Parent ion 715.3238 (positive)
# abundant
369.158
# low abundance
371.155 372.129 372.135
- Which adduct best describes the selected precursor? [2M+Na]+
- Exact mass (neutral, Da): 346.1681
- Based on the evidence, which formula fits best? C22H22N2O2
- Key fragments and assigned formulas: 369.158 C22H22N2NaO2+
- Report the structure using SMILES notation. CC(Oc1ccc(C(=O)NCCc2cccnc2)cc1)c1ccccc1
- Which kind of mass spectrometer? Bruker timsTOF Pro 2
- CE: 40 eV
- CCS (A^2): 259.6
